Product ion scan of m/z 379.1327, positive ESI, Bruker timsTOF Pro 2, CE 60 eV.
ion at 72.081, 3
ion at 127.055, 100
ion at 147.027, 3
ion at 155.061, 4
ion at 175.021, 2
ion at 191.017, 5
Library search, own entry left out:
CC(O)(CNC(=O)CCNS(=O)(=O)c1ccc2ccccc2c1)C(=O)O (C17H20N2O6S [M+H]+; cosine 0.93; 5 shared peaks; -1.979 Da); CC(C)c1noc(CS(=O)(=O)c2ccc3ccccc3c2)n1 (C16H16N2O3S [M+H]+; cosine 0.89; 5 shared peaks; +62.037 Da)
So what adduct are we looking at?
[M+H]+
neutral_monoisotopic_mass:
378.1249
Which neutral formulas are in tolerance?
C18H22N2O5S (+1.3 ppm), C14H26F3O4PS (+3.4 ppm), C17H27ClO5S (-3.6 ppm), C12H25Cl2FN4O4 (+4.6 ppm), C14H23F4O5P (+9.3 ppm); 131 CHNOPSFCl formulas within 10 ppm
Identify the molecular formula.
C18H22N2O5S
Assigned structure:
CC(C)(CNC(=O)CCNS(=O)(=O)c1ccc2ccccc2c1)C(=O)O
Putative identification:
2,2-dimethyl-3-[3-(naphthalene-2-sulfonamido)propanamido]propanoic acid
